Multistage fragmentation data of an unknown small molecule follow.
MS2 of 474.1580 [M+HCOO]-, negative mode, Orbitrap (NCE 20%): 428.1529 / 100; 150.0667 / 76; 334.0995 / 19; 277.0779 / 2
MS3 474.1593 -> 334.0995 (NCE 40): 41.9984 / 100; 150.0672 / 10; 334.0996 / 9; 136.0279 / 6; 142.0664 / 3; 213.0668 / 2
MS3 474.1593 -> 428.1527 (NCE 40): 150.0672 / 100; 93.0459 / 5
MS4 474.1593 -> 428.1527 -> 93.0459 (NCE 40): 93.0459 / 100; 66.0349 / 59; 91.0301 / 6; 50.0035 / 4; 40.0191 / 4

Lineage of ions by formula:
C25H21FN5O4- -(C6H8N2O2)-> C19H13FN3O2-
C25H21FN5O4- -(CH2O2)-> C24H19FN5O2- -(C19H14FN3O2)-> C5H5N2-
{"formula": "C24H20FN5O2", "smiles": "O=C(Cc1cn(-c2ccccc2)nc1-c1ccc(F)cc1)NCC(=O)Nc1cccnc1"}
